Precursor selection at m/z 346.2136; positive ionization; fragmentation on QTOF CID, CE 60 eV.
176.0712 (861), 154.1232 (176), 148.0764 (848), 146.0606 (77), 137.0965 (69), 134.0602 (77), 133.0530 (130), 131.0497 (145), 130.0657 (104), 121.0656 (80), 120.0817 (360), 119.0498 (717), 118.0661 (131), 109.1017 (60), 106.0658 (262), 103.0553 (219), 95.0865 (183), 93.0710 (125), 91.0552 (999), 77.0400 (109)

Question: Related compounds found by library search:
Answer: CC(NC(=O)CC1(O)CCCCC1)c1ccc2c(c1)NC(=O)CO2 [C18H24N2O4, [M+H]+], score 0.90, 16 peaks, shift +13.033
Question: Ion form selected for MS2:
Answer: [M+H]+
Question: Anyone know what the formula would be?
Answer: C19H27N3O3
Question: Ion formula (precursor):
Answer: C19H28N3O3+
Question: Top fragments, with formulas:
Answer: 176.0712 C10H10NO2+; 148.0764 C9H10NO+; 120.0817 C8H10N+; 119.0498 C8H7O+; 106.0658 C7H8N+; 103.0553 C8H7+; 95.0865 C7H11+; 91.0552 C7H7+
Question: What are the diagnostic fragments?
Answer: 91.0552 = benzyl/tropylium
Question: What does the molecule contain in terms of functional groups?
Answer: amide; lactam; primary amine; benzene ring
Question: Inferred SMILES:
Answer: CC(NC(=O)CC1(CN)CCCCC1)c1ccc2c(c1)NC(=O)CO2
